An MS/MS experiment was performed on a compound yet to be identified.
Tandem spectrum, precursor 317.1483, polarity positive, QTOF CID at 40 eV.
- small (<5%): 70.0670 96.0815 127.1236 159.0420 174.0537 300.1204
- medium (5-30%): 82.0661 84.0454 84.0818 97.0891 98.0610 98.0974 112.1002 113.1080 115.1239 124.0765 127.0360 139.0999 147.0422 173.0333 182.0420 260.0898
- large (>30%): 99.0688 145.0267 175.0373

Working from [M+H]+: M = 317.1483 - 1.0073 = 316.1410 Da.
Taking C15H19F3N2O2 from the 44 candidates at 10 ppm (+3.7 ppm error, RDBE 6).
Observed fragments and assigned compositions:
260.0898 C12H13F3NO2+, loss of C3H7N
175.0373 C8H6F3O+, loss of C7H14N2O
147.0422 C7H6F3+, loss of C8H14N2O2
145.0267 C7H4F3+, loss of C8H16N2O2
113.1080 C6H13N2+, loss of C9H7F3O2
99.0688 C5H9NO+, loss of C10H11F3NO
98.0610 C5H8NO+, loss of C10H12F3NO
84.0818 C5H10N+, loss of C10H10F3NO2
84.0454 C4H6NO+, loss of C11H14F3NO
Candidate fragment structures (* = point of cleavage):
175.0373 *COc1ccc(C(F)(F)F)cc1
147.0422 *c1ccc(C(F)(F)F)cc1
145.0267 *c1ccc(C(F)(F)F)cc1
113.1080 *N1CC(C)NC(C)C1
Our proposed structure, CC1CN(C(=O)COc2ccc(C(F)(F)F)cc2)CC(C)N1, matches the formula C15H19F3N2O2.
